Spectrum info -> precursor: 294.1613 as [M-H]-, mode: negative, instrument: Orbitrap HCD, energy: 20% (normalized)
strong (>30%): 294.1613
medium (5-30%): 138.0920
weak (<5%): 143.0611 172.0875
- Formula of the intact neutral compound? C18H21N3O
- Annotated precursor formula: C18H20N3O-
- What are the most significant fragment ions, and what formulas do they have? 138.0920 C8H12NO-
- List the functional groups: amide; benzene ring; imidazole
- In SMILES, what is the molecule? O=C(NCc1ccc(-c2cnc[nH]2)cc1)C1CC12CCCC2
